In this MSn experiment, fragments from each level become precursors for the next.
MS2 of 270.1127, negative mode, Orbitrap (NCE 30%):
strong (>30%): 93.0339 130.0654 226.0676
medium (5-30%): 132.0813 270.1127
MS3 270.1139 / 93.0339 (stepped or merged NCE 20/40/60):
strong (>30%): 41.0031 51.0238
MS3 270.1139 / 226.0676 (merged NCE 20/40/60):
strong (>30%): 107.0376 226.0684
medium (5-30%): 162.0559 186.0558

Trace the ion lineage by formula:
C16H16NO3-, minus C10H11NO2 gives C6H5O-
1. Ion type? [M-H]-
2. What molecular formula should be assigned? C16H17NO3
3. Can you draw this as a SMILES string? Cc1ccoc1CN1CCc2c(cccc2C(=O)O)C1
